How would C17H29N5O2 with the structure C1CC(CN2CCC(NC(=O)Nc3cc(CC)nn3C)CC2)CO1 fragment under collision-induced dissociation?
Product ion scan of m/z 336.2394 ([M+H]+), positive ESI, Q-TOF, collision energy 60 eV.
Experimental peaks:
# intense (30-100%)
124.0513	126.1031	139.0871	152.0831
# moderate (5-30%)
70.0653	81.0437	82.0656	92.0512	96.0446	96.0564	96.0818	98.0715	98.0970	111.0792	120.0812	137.0581
Collision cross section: 188.8
